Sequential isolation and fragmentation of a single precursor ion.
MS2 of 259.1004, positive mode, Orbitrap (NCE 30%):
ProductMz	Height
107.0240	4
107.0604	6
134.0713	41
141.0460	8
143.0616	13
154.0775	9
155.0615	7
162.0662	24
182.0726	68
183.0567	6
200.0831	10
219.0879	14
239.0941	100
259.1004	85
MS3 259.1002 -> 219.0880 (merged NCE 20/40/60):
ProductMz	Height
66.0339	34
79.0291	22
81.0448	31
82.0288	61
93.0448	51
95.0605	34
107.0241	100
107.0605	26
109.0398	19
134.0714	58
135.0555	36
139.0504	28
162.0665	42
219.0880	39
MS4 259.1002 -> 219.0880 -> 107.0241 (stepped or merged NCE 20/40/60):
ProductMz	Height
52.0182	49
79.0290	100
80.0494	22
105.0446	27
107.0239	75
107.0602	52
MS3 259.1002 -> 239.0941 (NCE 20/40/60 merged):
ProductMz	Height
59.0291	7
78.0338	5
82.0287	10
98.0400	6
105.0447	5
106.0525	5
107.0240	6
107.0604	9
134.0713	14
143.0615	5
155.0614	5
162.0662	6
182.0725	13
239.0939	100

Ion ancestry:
C10H13F2N4O2+ -(F2H2)-> C10H11N4O2+ -(C5H8N2O)-> C5H3N2O+
C10H13F2N4O2+ -(FH)-> C10H12FN4O2+
Precursor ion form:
[M+H]+
MolecularFormula:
C10H12F2N4O2
Tentative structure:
Cn1c(NCC(C)(F)F)c(C#N)c(=O)n(C)c1=O
